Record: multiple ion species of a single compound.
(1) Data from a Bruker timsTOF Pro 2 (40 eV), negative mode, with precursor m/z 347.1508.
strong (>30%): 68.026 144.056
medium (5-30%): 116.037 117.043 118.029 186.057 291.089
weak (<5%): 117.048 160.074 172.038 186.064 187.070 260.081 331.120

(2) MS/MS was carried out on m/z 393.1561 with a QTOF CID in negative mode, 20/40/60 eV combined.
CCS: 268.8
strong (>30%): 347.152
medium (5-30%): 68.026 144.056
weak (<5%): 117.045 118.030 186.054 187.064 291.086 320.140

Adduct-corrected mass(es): 348.1581 from 347.1508 as [M-H]-; 348.1579 from 393.1561 as [M+HCOO]-.
FORMULA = C20H20N4O2
FRAGMENTS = from the [M-H]- precursor, 291.089 C16H11N4O2-, 186.057 C11H8NO2-, 144.056 C8H6N3-, 118.029 C7H4NO-, 68.026 C2H2N3-
SMILES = COc1ccc(C(NC(=O)c2cccc(-n3cncn3)c2)C2CC2)cc1
